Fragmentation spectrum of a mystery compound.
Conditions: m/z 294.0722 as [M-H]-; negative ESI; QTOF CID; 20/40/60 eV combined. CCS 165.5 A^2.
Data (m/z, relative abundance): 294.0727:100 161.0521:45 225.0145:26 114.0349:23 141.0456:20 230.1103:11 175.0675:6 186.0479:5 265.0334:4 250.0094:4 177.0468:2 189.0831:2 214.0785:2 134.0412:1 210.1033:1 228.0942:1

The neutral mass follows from [M-H]- as 294.0722 + 1.0073 = 295.0795 Da.
41 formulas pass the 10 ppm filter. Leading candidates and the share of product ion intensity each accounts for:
C13H14FN3O2S +1.4 ppm, 99%
C8H9F4N7O -3.4 ppm, 90%
C13H11F2N3O3 +8.9 ppm, 90%
Final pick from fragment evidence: C13H14FN3O2S, at +1.4 ppm, RDBE 8.
Interpretation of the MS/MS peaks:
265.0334 C11H8FN3O2S-, loss of C2H5
250.0094 C10H5FN3O2S-, loss of C3H8
225.0145 C9H6FN2O2S-, loss of C4H7N
161.0521 C9H6FN2-, loss of C4H7NO2S
141.0456 C9H5N2-, loss of C4H8FNO2S
On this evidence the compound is 3-fluoro-N-(1-methylcyclopropyl)-4-(1H-pyrazol-1-yl)benzene-1-sulfonamide (C13H14FN3O2S), SMILES CC1(NS(=O)(=O)c2ccc(-n3cccn3)c(F)c2)CC1.
